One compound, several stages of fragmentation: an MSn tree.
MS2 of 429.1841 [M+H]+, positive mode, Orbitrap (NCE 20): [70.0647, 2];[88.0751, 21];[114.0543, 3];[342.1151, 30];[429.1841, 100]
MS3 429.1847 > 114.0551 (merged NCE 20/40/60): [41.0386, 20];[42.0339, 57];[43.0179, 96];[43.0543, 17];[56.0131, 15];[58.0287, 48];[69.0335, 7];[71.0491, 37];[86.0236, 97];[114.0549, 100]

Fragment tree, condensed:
C21H23F2N6O2+ -(C16H15F2N5)-> C5H8NO2+
{"formula": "C21H22F2N6O2", "smiles": "O=C(Nc1cnn2ccc(N3CCCC3c3cc(F)ccc3F)nc12)N1CCC(O)C1", "name": "Larotrectinib"}
